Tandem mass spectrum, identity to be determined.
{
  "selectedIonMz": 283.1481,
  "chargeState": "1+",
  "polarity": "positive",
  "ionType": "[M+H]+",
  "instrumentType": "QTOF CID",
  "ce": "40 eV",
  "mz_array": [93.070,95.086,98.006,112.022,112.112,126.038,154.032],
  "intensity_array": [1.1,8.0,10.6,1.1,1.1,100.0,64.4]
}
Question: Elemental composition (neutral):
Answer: C14H22N2O2S
Question: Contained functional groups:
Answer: amide, alcohol, thiazole
Question: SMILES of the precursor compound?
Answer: O=C(CCCc1nccs1)NCC1CCCCC1O
